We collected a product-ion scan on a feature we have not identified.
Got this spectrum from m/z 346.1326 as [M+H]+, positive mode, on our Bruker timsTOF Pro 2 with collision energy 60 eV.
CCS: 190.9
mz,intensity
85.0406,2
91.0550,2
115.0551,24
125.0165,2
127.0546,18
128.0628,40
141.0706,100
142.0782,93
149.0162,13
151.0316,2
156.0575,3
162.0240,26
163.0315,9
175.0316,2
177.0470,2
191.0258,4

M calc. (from [M+H]+): 346.1326 - 1.0073 = 345.1253 Da
Formula: C18H20ClN3O2, +2.7 ppm, RDBE 10 (one of 66 candidates at 10 ppm).
Assigned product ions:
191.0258 C11H8ClO+, loss of C7H13N3O
163.0315 C10H8Cl+, loss of C8H13N3O2
162.0240 C10H7Cl+, loss of C8H14N3O2
149.0162 C9H6Cl+, loss of C9H15N3O2
142.0782 C11H10+, loss of C7H11ClN3O2
141.0706 C11H9+, loss of C7H12ClN3O2
128.0628 C10H8+, loss of C8H13ClN3O2
127.0546 C10H7+, loss of C8H14ClN3O2
115.0551 C9H7+, loss of C9H14ClN3O2
Verdict: CCc1onc(C)c1NC(=O)N1CC=C(c2cccc(Cl)c2)CC1 (formula C18H20ClN3O2).
